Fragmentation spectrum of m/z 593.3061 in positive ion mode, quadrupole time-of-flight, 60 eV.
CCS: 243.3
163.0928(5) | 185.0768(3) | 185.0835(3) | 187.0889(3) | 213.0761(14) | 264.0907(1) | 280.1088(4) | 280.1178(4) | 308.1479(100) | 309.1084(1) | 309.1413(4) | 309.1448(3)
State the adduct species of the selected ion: [2M+Na]+. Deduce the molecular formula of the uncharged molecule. C15H19N5O. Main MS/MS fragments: 308.1479 C15H19N5NaO+; 280.1178 C13H15N5NaO+; 213.0761 C11H9N4O+. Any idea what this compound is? rac-6-{5-[(1R,5R)-3-azabicyclo[3.2.0]heptan-1-yl]-1,2,4-oxadiazol-3-yl}-N,N-dimethylpyridin-3-amine. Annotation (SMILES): CN(C)c1ccc(-c2noc(C34CCC3CNC4)n2)nc1.
